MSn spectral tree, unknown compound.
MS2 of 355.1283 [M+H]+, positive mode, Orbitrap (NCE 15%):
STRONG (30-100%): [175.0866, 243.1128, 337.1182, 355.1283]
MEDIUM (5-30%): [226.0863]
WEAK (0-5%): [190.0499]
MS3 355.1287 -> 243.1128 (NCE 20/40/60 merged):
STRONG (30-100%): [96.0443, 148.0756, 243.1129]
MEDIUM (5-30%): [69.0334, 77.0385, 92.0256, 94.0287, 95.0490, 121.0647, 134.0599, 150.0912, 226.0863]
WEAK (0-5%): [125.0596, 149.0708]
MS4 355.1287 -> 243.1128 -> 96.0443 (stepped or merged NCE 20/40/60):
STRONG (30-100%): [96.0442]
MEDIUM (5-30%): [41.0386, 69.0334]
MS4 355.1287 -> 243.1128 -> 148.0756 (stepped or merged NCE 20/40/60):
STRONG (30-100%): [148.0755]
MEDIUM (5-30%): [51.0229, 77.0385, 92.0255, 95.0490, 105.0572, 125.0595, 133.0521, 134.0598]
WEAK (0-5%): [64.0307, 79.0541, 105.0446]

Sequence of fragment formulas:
C19H19N2O5+ -(C5H4O3)-> C14H15N2O2+ -(C9H9NO)-> C5H6NO+
C19H19N2O5+ -(C5H4O3)-> C14H15N2O2+ -(C5H5NO)-> C9H10NO+
Empirical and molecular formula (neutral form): C19H18N2O5. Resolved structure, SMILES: COc1ccc(C2=NN(C(=O)C3CC3C(=O)O)C(c3ccco3)C2)cc1.
